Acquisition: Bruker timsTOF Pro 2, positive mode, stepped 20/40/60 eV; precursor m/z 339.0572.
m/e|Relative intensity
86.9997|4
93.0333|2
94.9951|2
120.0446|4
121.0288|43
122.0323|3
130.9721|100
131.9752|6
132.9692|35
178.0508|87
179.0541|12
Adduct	[M+H]+
Formula	C15H15ClN2O3S
Smiles	CN(Cc1ccc(Cl)s1)C(=O)c1ccc(OCC(N)=O)cc1
Name	4-(carbamoylmethoxy)-N-[(5-chlorothiophen-2-yl)methyl]-N-methylbenzamide
